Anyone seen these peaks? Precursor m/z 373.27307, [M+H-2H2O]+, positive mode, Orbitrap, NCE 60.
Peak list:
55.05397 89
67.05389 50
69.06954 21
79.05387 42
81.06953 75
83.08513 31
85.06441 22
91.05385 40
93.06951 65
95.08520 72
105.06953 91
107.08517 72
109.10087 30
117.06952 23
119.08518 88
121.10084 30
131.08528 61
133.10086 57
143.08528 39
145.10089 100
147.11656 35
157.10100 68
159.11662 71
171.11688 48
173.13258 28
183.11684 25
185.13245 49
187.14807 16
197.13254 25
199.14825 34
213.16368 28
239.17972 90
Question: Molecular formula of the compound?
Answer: C24H40O5
Question: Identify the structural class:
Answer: Steroids and steroid derivatives / Bile acids, alcohols and derivatives
Question: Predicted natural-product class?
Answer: Terpenoids; Steroids; Cholane steroids
Question: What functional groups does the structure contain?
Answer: carboxylic acid, alcohol, steroid-type tetracycle
Question: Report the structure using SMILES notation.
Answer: CC(CCC(=O)O)C1CCC2C3C(O)CC4CC(O)CCC4(C)C3CC(O)C12C
